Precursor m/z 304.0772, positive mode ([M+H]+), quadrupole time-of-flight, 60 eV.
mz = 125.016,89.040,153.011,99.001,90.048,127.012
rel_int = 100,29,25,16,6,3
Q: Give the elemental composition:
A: C13H18ClNO3S
Q: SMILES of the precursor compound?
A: Cc1ccc(C(=O)NCC(C)(C)S(C)(=O)=O)cc1Cl
